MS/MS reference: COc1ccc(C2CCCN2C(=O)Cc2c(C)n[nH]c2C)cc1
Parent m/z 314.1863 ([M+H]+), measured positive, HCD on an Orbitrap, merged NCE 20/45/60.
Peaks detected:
**less abundant** 68.0492 70.0647 91.0539 137.0706 146.0723
**abundant** 109.0757 161.0958 314.1864
